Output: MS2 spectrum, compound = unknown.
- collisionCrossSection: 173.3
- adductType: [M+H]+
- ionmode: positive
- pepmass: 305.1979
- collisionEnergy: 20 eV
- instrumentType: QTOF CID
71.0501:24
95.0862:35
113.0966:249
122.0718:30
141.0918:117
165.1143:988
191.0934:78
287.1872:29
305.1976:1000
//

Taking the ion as [M+H]+, the neutral mass is 305.1979 - 1.0073 = 304.1906 Da.
A 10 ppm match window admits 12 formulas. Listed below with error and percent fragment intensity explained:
C16H24N4O2 +2.3 ppm, 100%
C14H29N2O3P -3.1 ppm, 100%
C15H29ClN2O2 -3.7 ppm, 100%
Tie-break: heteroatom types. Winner C16H24N4O2 (+2.3 ppm, RDBE 7); runner-up C14H29N2O3P needs more element kinds.
Fragment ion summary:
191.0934 C9H11N4O+, loss of C7H14O
165.1143 C8H13N4+, loss of C8H12O2
141.0918 C8H13O2+, loss of C8H12N4
113.0966 C7H13O+, loss of C9H12N4O
95.0862 C7H11+, loss of C9H14N4O2
Annotated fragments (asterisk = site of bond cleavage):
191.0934 *C(=O)N1CCN(c2cnccn2)CC1
165.1143 *N1CCN(c2cnccn2)CC1
141.0918 *C(=O)C1CCCOC1CC
113.0966 *C1CCCOC1CC
The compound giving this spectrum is 2-[4-(2-ethyloxane-3-carbonyl)piperazin-1-yl]pyrazine, C16H24N4O2, SMILES c1nccnc1N1CCN(C(=O)C2CCCOC2CC)CC1.
